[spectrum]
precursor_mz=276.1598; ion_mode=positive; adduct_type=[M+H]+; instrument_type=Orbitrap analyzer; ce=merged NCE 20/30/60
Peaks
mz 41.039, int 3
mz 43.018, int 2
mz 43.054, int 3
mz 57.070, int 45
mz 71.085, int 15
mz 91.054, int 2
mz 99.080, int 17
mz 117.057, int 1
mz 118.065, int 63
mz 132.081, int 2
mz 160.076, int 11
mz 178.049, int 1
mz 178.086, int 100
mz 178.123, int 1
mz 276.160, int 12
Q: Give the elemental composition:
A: C16H21NO3
Q: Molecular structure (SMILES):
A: c1cccc2c1N(C(=O)CC(C)(C)C)CC2CC(=O)O
